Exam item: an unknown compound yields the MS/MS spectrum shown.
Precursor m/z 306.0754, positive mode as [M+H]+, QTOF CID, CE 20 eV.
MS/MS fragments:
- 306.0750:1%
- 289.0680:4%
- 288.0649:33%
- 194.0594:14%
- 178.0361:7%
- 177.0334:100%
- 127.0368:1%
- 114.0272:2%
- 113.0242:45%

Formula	C13H11F4NO3
Smiles	C(NC(=O)C1CC1C(=O)O)(c1ccc(F)cc1)C(F)(F)F
